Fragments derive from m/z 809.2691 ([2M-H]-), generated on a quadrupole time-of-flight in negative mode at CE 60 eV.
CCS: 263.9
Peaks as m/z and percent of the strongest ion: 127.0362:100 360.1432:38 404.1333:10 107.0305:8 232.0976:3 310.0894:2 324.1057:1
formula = C21H21F2NO5
groups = carboxylic acid; amide; methoxy; benzene ring; aryl fluoride
smiles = Cc1cc(F)c(C(=O)N2CCc3cc(OC)c(OC)cc3C2CC(=O)O)cc1F
name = 2-[2-(2,5-difluoro-4-methylbenzoyl)-6,7-dimethoxy-1,2,3,4-tetrahydroisoquinolin-1-yl]acetic acid
